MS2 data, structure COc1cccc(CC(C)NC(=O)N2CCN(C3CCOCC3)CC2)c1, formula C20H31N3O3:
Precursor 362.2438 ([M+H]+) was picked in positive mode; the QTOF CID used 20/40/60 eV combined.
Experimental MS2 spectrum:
peak_mz = 171.150 intensity = 100 ann = C9H19N2O+
peak_mz = 121.065 intensity = 2 ann = C8H9O+
peak_mz = 99.092 intensity = 10 ann = C5H11N2+
peak_mz = 87.092 intensity = 8 ann = C4H11N2+
